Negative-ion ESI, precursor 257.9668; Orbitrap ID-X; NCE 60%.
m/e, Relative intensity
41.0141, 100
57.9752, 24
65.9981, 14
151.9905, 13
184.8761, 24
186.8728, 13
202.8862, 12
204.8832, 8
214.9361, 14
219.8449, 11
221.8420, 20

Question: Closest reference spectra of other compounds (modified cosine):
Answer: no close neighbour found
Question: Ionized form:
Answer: [M-H]-
Question: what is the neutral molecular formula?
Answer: C9H7Cl2N3S
Question: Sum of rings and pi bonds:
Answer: 7
Question: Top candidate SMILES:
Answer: CSc1n[nH]c(-c2ccc(Cl)cc2Cl)n1
